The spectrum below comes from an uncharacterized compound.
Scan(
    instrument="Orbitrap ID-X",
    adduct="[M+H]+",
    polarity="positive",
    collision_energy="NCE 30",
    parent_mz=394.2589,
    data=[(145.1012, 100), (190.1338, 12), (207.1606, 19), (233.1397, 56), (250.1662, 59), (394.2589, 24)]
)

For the [M+H]+ case the neutral comes to 394.2589 - 1.0073 = 393.2516 Da.
5 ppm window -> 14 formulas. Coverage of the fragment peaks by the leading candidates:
C23H39NS2 -2.0 ppm, 87%
C23H31N5O -3.1 ppm, 100%
C15H33ClFN9 -3.9 ppm, 47%
The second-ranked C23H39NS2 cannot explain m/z 207.1606, whereas C23H31N5O assigns it as C11H19N4+.
The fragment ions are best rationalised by C23H31N5O (delta -3.1 ppm, RDBE 11).
Diagnostic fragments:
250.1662 C12H20N5O+, loss of C11H12
233.1397 C12H17N4O+, loss of C11H15N
207.1606 C11H19N4+, loss of C12H13NO
190.1338 C11H16N3+, loss of C12H16N2O
145.1012 C11H13+, loss of C12H19N5O
Formula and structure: C23H31N5O; Cc1cc(N2CCC(NC(=O)NC3CCCc4ccc(C)cc43)CC2)nc(C)n1
The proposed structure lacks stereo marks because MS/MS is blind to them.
